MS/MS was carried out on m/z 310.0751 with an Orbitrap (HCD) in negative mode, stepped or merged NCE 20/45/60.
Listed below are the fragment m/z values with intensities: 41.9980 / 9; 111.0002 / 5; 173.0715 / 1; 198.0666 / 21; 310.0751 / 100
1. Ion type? [M-H]-
2. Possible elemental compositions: C17H14ClN3O (-0.5 ppm), C7H12ClF2N9O (+0.8 ppm), C10H13F4N5S (-1.3 ppm); 24 CHNOPSFCl formulas within 5 ppm
3. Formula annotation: C17H14ClN3O
4. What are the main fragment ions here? 198.0666 C11H8N3O-, 111.0002 C6H4Cl-, 41.9980 CNO-
5. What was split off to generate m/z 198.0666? C6H5Cl
6. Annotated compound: 4-chloro-N-(2,3-dimethyl-6-quinoxalinyl)benzamide
7. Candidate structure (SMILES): Cc1nc2ccc(NC(=O)c3ccc(Cl)cc3)cc2nc1C
